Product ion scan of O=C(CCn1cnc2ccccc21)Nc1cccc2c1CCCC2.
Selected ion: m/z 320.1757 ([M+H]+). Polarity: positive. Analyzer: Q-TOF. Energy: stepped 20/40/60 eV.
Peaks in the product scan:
m=91.055 i=3 = C7H7+; m=117.060 i=2 = C8H7N+; m=118.065 i=3 = C8H8N+; m=119.061 i=9 = C7H7N2+; m=128.061 i=3; m=129.070 i=6 = C10H9+; m=130.067 i=7 = C9H8N+; m=131.073 i=11 = C9H9N+; m=132.047 i=4 = C8H6NO+; m=132.081 i=4 = C9H10N+; m=144.082 i=4 = C10H10N+; m=145.089 i=2 = C10H11N+; m=146.097 i=15 = C10H12N+; m=156.082 i=10 = C11H10N+; m=160.077 i=4 = C10H10NO+; m=160.113 i=2 = C11H14N+; m=174.092 i=21 = C11H12NO+; m=202.124 i=19 = C13H16NO+; m=320.177 i=100 = C20H22N3O+
